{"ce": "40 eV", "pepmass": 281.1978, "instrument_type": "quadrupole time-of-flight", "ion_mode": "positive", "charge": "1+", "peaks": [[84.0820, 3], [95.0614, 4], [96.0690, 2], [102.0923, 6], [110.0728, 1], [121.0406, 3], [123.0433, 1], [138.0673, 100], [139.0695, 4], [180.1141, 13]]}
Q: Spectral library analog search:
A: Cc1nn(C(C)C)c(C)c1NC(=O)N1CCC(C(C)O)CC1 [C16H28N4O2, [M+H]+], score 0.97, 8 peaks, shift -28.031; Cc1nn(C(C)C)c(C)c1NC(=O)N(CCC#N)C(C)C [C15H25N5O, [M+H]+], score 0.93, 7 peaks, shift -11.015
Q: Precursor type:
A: [M+H]+
Q: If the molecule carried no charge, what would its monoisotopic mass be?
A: 280.1899
Q: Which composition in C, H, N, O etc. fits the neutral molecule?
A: C14H24N4O2
Q: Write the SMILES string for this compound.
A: Cc1nn(C(C)C)c(C)c1NC(=O)N1CCCC1CO
